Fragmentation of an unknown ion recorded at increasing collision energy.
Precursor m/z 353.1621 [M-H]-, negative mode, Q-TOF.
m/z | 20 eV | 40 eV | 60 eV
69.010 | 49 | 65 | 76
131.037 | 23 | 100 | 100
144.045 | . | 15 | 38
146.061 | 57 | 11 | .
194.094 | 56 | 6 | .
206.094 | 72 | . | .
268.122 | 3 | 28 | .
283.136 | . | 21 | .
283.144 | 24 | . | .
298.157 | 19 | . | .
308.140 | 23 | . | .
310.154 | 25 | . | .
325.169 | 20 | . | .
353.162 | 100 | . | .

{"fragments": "325.169 C18H21N4O2-; 308.140 C18H18N3O2-; 283.144 C17H19N2O2-; 268.122 C16H16N2O2-; 206.094 C10H12N3O2-; 194.094 C9H12N3O2-; 146.061 C9H8NO-; 69.010 C2HN2O-", "formula": "C19H22N4O3", "smiles": "COc1ccc2[nH]cc(CC(=O)N3CCCCCC3c3ncon3)c2c1"}
